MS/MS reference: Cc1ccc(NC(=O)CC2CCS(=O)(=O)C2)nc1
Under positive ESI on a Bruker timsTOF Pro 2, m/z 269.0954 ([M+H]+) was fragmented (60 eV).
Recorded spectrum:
strong (>30%): 92.050 109.077
medium (5-30%): 147.092
weak (<5%): 97.011 108.069 110.060 132.069 133.032 135.056 146.085 175.087
Ion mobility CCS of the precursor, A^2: 158.1
